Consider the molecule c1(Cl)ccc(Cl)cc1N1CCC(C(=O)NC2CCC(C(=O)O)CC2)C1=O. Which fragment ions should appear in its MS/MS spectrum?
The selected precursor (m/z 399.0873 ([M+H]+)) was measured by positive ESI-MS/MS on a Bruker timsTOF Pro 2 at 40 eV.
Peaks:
273.0199=3.4
255.9933=100.0
255.0093=27.9
227.9984=31.5
200.0039=4.5
127.0759=2.2
126.0922=63.5
109.0655=2.2
81.0712=10.4
CCS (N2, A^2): 193.9
